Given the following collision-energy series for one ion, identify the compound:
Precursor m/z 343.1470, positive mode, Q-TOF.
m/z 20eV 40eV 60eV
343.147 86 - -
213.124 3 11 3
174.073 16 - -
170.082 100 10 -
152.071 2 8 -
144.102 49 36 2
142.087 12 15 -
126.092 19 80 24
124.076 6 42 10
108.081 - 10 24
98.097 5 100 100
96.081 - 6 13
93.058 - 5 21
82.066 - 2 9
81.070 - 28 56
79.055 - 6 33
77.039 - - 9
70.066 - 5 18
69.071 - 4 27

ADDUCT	[M+H]+
FORMULA	C16H20F2N2O4
SMILES	CC1CN(C(=O)NCCOc2ccc(F)cc2F)CCC1C(=O)O
